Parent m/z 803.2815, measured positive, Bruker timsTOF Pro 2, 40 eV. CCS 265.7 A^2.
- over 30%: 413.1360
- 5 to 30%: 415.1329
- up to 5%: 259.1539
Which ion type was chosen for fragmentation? [2M+Na]+. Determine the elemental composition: C19H23ClN4O3.
